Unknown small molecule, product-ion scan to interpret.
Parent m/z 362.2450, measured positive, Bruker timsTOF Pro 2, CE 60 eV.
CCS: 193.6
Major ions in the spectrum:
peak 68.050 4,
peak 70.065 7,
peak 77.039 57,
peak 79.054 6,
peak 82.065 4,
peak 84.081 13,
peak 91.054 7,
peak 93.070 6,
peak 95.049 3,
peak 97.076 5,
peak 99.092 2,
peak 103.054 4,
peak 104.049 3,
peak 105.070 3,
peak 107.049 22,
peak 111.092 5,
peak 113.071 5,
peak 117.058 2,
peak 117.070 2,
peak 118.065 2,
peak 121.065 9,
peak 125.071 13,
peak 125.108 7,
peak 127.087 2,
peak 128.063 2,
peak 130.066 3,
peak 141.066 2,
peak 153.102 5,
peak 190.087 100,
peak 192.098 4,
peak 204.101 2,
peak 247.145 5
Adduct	[M+H]+
Formula	C20H31N3O3
Smiles	CCC(C)(C)NC(=O)C(C)N1CCCN(C(=O)Oc2ccccc2)CC1
Name	phenyl 4-{1-[(2-methylbutan-2-yl)carbamoyl]ethyl}-1,4-diazepane-1-carboxylate
